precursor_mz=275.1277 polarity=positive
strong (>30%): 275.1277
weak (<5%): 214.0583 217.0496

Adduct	[M+H]+
Neutral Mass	274.1205
Candidate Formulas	C16H18O4 (-0.3 ppm), C10H19N4O3P (+3.5 ppm), C7H12F2N10 (-3.7 ppm), C13H19FO5 (-4.5 ppm); 13 CHNOPSFCl formulas within 5 ppm
Formula	C16H18O4
Np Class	Shikimates and Phenylpropanoids / Coumarins
Groups	methoxy, benzene ring, prenyl
Smiles	COc1cc2oc(=O)ccc2c(OC)c1CC=C(C)C
Name	Toddaculin
Main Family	Rutaceae
Instrument	Orbitrap ID-X
Collision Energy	NCE 20%
